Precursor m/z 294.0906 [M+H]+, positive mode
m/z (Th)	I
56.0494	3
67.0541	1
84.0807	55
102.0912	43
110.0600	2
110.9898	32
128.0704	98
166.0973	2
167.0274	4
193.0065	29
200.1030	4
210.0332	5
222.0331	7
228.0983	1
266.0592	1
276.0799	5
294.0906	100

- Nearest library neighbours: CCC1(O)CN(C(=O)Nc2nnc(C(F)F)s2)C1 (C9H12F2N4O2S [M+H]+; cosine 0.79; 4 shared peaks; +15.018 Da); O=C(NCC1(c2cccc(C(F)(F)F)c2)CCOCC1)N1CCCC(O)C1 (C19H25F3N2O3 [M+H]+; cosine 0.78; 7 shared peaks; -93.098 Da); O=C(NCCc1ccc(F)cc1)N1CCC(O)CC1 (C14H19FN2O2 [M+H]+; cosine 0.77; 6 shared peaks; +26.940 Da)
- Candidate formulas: C13H15N3O3S (-0.3 ppm), C7H14F3N3O6 (-0.5 ppm), C6H18ClFN5O3P (+4.6 ppm); 23 CHNOPSFCl formulas within 5 ppm
- What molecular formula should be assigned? C13H15N3O3S
- Are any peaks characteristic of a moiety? 84.0807 = tetrahydropyridinium (piperidine type)
- Identify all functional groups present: alcohol, urea, piperidine, thiophene
- Structure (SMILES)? O=C(Nc1cc(-c2cccs2)on1)N1CCC(O)CC1
- Instrument: Orbitrap ID-X
- CE: NCE 20%
